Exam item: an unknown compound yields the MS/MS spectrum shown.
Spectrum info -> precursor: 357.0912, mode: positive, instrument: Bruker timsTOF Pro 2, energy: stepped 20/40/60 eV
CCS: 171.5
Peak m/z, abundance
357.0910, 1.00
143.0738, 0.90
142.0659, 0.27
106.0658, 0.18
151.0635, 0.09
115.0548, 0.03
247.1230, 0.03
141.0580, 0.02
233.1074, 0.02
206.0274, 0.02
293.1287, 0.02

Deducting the [M+H]+ adduct from the precursor gives 357.0912 - 1.0073 = 356.0839 Da.
Mass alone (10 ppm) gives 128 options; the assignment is C18H16N2O4S, error +2.4 ppm, RDBE 12.
Observed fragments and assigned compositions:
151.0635 C8H9NO2+, loss of C10H8NO2S
143.0738 C10H9N+, loss of C8H8NO4S
142.0659 C10H8N+, loss of C8H9NO4S
106.0658 C7H8N+, loss of C11H9NO4S
Fragment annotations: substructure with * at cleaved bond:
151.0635 *Nc1ccc(CC(=O)O)cc1
143.0738 *c1c(C)ccc2ncccc12
142.0659 *c1c(C)ccc2ncccc12
106.0658 *Cc1ccc(N*)cc1
Assigned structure c1(S(=O)(=O)Nc2ccc(CC(=O)O)cc2)c(C)ccc2ncccc12; molecular formula C18H16N2O4S.
